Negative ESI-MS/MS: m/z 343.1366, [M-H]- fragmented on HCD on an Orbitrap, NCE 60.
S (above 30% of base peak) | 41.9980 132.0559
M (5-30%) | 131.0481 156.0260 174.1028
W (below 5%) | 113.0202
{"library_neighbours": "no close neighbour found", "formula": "C18H18F2N4O", "smiles": "CCCn1c(CCNC(=O)c2cc(F)cc(F)c2)nc2cccnc21", "name": "3,5-DIFLUORO-N-(2-{3-PROPYL-3H-IMIDAZO[4,5-B]PYRIDIN-2-YL}ETHYL)BENZAMIDE"}
